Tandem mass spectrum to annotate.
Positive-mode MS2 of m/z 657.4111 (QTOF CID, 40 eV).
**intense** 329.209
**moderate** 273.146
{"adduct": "[2M+H]+", "formula": "C17H24N6O", "smiles": "Cc1nnc2n1CCN(C(=O)c1cc(C3CC3)nn1C(C)(C)C)C2", "name": "1-tert-butyl-3-cyclopropyl-5-{3-methyl-5H,6H,7H,8H-[1,2,4]triazolo[4,3-a]pyrazine-7-carbonyl}-1H-pyrazole"}
